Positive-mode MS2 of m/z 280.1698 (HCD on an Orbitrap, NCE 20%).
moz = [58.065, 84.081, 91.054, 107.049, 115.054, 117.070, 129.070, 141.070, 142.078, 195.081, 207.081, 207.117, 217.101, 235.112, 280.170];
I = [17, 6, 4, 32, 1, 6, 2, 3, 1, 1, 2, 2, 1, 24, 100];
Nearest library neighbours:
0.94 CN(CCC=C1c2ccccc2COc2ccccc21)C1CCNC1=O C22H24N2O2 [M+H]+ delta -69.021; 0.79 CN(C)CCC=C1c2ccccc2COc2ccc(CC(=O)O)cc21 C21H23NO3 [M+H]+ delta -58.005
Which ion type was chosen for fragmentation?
[M+H]+
Candidate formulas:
C11H23ClFN5 (-0.3 ppm), C19H21NO (+0.7 ppm), C11H25N3O3S (+3.1 ppm), C16H22FNO2 (-3.3 ppm); 5 CHNOPSFCl formulas within 5 ppm
From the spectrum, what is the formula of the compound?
C19H21NO
What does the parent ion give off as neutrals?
C2H7N (dimethylamine or ethylamine) to 235.112
Ring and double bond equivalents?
10
Compound:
doxepin
Candidate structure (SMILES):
CN(C)CCC=C1c2ccccc2COc2ccccc21
